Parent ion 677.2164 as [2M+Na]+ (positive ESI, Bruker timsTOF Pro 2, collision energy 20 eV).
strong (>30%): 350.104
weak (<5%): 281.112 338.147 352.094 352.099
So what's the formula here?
C15H21NO5S
State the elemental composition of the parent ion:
C30H42N2NaO10S2+
